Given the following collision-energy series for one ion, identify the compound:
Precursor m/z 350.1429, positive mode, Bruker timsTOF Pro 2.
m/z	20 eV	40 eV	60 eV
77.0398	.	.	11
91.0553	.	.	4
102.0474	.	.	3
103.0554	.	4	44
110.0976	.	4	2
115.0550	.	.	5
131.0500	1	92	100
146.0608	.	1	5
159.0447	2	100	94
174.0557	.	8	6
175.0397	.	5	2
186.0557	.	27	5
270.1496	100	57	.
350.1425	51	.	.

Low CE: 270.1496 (C17H20NO2+) most intense. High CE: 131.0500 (C9H7O+) most intense.
Adduct: [M+H]+
Fragments: 270.1496 C17H20NO2+; 186.0557 C11H8NO2+; 159.0447 C10H7O2+; 131.0500 C9H7O+; 103.0554 C8H7+; 77.0398 C6H5+
Formula: C18H23NO4S
Smiles: CCC1CCCCN1C(=O)c1oc2ccccc2c1CS(C)(=O)=O
Name: 2-ethyl-1-[3-(methanesulfonylmethyl)-1-benzofuran-2-carbonyl]piperidine
